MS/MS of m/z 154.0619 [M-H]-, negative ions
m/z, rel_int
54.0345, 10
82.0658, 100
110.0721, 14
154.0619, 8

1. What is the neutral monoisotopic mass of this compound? 155.0695
2. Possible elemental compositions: C6H9N3O2 (-1.9 ppm)
3. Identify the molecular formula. C6H9N3O2
4. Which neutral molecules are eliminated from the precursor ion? CO2 (carbon dioxide) to 110.0721
5. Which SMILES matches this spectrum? CCn1nnc(C)c1C(=O)O
6. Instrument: Orbitrap ID-X
7. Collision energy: NCE 15%
